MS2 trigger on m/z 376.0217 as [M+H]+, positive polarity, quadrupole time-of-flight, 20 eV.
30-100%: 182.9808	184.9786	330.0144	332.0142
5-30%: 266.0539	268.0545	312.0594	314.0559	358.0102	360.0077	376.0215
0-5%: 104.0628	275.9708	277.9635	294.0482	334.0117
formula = C14H18BrNO4S
smiles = O=C(O)C1CCN(S(=O)(=O)CCc2ccccc2Br)CC1
